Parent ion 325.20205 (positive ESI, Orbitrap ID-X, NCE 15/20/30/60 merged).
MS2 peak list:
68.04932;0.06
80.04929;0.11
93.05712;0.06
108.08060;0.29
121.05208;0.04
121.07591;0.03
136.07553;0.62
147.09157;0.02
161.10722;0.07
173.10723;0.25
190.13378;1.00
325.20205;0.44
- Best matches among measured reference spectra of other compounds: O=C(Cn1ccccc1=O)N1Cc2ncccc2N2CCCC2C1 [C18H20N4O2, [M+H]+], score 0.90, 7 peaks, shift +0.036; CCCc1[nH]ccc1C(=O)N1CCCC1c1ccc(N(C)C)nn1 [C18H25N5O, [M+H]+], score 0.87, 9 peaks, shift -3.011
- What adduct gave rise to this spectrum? [M+H]+
- Give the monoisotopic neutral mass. 324.1950
- Possible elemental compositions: C9H22F2N10O (+0.5 ppm), C19H24N4O (-0.7 ppm), C18H28O5 (+3.4 ppm); 12 CHNOPSFCl formulas within 5 ppm
- Which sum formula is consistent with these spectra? C19H24N4O
- Give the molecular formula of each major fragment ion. 190.13378 C11H16N3+; 173.10723 C11H13N2+; 136.07553 C8H10NO+; 108.08060 C7H10N+; 80.04929 C5H6N+
- Structural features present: amide; pyridine; pyrrolidine
- Any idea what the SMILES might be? CC(C)c1[nH]ccc1C(=O)N1Cc2ncccc2N2CCCC2C1
